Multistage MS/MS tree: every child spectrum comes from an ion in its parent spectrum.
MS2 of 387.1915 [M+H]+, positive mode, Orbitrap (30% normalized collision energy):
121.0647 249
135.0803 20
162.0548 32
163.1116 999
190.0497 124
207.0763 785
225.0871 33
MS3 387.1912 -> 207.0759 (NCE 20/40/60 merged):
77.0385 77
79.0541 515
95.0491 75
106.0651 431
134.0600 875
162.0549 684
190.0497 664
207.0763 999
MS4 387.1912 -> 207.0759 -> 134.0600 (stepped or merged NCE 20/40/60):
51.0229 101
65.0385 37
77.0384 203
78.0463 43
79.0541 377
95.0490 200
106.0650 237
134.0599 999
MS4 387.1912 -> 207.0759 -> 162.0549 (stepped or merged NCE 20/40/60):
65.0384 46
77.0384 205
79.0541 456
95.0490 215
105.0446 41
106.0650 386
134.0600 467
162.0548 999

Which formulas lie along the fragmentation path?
C21H27N2O5+ -(C11H16O2)-> C10H11N2O3+ -(C2H3NO2)-> C8H8NO+
C21H27N2O5+ -(C11H16O2)-> C10H11N2O3+ -(CH3NO)-> C9H8NO2+
FORMULA	C21H26N2O5
CLASS	Benzoxazines / Benzoxazinones
SMILES	COc1ccc(CC(C)(C)NCC(O)c2cc(O)cc3c2OCC(=O)N3)cc1
NAME	Olodaterol
